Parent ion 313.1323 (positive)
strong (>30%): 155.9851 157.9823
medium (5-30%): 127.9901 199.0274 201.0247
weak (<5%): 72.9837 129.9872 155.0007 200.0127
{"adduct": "[M+H]+", "formula": "C15H21ClN2O3", "fragments": "199.0274 C8H8ClN2O2+; 155.9851 C6H3ClNO2+; 155.0007 C6H4ClN2O+; 127.9901 C5H3ClNO+", "smiles": "CC(C)Oc1ncc(C(=O)N2CCOCC2(C)C)cc1Cl", "instrument": "Bruker timsTOF Pro 2", "collision_energy": "40 eV", "ccs": "177.3"}
